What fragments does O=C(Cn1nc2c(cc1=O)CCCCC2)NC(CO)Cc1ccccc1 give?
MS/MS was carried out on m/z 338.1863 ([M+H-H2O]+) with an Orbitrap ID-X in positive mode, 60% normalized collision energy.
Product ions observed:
79.0540 / 3 C6H7+; 91.0539 / 85 C7H7+; 105.0696 / 15 C8H9+; 107.0601 / 3 C6H7N2+; 117.0697 / 17 C9H9+
120.0808 / 3 C8H10N+; 132.0806 / 3 C9H10N+; 149.1073 / 13 C9H13N2+; 150.0912 / 6 C9H12NO+; 177.1024 / 100 C10H13N2O+
195.1124 / 5; 204.1137 / 8 C11H14N3O+
